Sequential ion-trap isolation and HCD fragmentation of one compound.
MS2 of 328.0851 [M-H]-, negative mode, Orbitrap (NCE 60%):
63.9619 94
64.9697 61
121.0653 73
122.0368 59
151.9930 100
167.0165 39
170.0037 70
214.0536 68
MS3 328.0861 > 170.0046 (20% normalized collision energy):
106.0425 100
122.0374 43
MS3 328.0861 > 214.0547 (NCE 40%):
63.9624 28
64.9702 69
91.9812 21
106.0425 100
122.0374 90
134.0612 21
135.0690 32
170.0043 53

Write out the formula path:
C14H18NO6S- -(C7H12NO3)-> C7H6O3S-
C14H18NO6S- -(C5H6O3)-> C9H12NO3S-
What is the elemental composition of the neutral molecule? C14H19NO6S
Best-matching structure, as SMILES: COc1ccc(S(=O)(=O)N(C)C2CCOC2)c(CC(=O)O)c1
